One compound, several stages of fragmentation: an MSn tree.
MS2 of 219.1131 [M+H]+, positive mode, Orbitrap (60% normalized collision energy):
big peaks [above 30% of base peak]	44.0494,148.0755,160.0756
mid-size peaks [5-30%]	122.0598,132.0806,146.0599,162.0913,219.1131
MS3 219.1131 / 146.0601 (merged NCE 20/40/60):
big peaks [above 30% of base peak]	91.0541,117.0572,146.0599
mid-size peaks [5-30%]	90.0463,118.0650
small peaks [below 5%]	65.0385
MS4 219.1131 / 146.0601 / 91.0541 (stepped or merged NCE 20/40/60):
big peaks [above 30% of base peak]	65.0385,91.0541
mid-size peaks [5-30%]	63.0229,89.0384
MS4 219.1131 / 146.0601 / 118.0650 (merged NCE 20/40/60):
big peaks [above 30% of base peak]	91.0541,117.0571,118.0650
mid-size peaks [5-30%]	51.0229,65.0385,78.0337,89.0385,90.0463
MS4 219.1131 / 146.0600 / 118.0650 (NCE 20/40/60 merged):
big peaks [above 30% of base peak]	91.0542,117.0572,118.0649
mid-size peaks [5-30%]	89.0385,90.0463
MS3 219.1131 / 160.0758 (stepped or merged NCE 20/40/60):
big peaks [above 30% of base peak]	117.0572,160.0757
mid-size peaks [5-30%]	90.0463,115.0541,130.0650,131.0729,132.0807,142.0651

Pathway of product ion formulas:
C12H15N2O2+, minus C3H7NO gives C9H8NO+, minus C2HNO gives C7H7+
C12H15N2O2+, minus C3H7NO gives C9H8NO+, minus CO gives C8H8N+
C12H15N2O2+, minus C3H7NO gives C9H8NO+, minus CO gives C8H8N+
C12H15N2O2+, minus C2H5NO gives C10H10NO+
Q: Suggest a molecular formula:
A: C12H14N2O2
Q: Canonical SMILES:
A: O=CN1CC2CC(C1)c1cccc(=O)n1C2
Q: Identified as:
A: N-Formylcytisine
Q: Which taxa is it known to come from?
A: Spartium junceum, Maackia tashiroi, Ulex europaeus and others
